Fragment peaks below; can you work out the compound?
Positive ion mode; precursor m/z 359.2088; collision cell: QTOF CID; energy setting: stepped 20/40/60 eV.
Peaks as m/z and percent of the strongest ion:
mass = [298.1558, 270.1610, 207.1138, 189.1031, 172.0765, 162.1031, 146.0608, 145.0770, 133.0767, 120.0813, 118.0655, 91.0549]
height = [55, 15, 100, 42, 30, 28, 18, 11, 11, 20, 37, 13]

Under [M+H]+, neutral M equals 359.2088 - 1.0073 = 358.2015 Da.
Tolerance 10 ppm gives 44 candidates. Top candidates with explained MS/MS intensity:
C12H26N10OS +1.0 ppm, 74%
C19H26N4O3 +2.9 ppm, 100%
C13H27N8O2P +5.8 ppm, 92%
C12H23FN10O2 +7.2 ppm, 92%
Formula C19H26N4O3 matches the most product ion signal (+2.9 ppm, 9 rings plus double bonds).
Here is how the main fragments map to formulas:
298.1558 C17H20N3O2+, loss of C2H7NO
270.1610 C16H20N3O+, loss of C3H7NO2
207.1138 C11H15N2O2+, loss of C8H12N2O
189.1031 C11H13N2O+, loss of C8H14N2O2
172.0765 C11H10NO+, loss of C8H17N3O2
162.1031 C9H12N3+, loss of C10H15NO3
146.0608 C9H8NO+, loss of C10H19N3O2
120.0813 C8H10N+, loss of C11H17N3O3
118.0655 C8H8N+, loss of C11H19N3O3
Assign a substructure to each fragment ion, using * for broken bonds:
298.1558 *C(=O)c1cccc(NCc2noc(C3CCCCC3)n2)c1C
270.1610 *c1cccc(NCc2noc(C3CCCCC3)n2)c1C
207.1138 *CNc1cccc(C(=O)NCCO)c1C
189.1031 *CCNC(=O)c1cccc(NC*)c1C
In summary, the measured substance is Cc1c(NCc2noc(C3CCCCC3)n2)cccc1C(=O)NCCO, of composition C19H26N4O3.
